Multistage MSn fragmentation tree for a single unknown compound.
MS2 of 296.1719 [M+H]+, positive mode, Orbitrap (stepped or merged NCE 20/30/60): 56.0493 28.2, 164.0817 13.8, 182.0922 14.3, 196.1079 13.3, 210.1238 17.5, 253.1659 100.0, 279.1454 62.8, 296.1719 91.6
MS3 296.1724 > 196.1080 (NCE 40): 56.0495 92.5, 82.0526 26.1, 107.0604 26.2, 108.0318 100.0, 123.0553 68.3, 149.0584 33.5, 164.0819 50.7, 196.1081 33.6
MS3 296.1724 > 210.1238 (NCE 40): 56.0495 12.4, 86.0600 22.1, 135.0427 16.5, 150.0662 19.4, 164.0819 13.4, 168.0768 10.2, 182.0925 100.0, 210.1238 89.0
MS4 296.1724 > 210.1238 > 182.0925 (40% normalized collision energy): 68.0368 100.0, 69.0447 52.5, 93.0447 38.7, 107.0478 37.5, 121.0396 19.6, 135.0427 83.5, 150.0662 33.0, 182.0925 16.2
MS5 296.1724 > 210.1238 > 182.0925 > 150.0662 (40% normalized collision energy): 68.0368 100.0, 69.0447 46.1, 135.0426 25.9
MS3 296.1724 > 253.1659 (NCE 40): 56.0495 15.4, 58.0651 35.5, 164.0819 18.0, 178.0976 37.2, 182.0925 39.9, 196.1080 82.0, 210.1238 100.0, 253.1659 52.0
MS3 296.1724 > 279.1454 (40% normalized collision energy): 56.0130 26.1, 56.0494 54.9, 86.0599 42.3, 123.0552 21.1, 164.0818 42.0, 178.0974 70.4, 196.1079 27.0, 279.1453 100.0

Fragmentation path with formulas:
C13H22N5O3+ -(C4H8N2O)-> C9H14N3O2+
C13H22N5O3+ -(C3H6N2O)-> C10H16N3O2+ -(C2H4)-> C8H12N3O2+ -(CH4O)-> C7H8N3O+
C13H22N5O3+ -(CHNO)-> C12H21N4O2+
C13H22N5O3+ -(H3N)-> C13H19N4O3+
{"formula": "C13H21N5O3", "smiles": "COCc1nc(OC)cc(N2CCCN(C(N)=O)CC2)n1"}
